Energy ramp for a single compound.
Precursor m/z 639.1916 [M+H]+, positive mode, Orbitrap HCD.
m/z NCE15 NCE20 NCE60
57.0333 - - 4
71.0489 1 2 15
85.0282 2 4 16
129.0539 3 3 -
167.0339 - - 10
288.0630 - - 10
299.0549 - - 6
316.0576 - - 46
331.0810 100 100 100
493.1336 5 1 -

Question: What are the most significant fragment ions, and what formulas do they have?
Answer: 331.0810 C17H15O7+, 316.0576 C16H12O7+, 85.0282 C4H5O2+, 71.0489 C4H7O+
Question: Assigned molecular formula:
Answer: C29H34O16
Question: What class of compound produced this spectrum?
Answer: Phenylpropanoids and polyketides / Flavonoids
Question: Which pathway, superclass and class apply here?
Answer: Shikimates and Phenylpropanoids > Flavonoids
Question: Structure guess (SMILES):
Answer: COc1cc(O)c2c(=O)c(OC3OC(COC4OC(C)C(O)C(O)C4O)C(O)C(O)C3O)c(-c3ccc(OC)c(O)c3)oc2c1
Question: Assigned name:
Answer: Ombuoside
Question: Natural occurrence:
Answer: Gynostemma pentaphyllum
